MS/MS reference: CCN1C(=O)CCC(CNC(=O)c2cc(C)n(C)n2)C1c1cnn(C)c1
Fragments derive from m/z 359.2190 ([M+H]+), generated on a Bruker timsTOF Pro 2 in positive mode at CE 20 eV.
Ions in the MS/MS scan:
123.056	54
133.076	148
149.108	32
152.082	55
175.087	71
177.102	25
208.145	172
220.145	999
CCS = 192.5
